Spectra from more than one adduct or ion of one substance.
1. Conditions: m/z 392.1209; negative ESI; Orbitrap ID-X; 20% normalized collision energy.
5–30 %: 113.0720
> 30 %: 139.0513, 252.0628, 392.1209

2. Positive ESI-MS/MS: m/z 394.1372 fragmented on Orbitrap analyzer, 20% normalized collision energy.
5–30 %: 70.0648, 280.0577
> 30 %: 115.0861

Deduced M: 393.1282 from 392.1209 as [M-H]-, 393.1299 from 394.1372 as [M+H]+.
Question: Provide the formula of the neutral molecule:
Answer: C17H23N5O2S2
Question: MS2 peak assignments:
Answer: from the [M-H]- precursor, 252.0628 C11H14N3S2-; 139.0513 C6H7N2O2-; 113.0720 C5H9N2O-
Question: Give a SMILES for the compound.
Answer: Cc1nc(NC(=O)N2CCCC2C(N)=O)sc1-c1csc(C(C)(C)C)n1
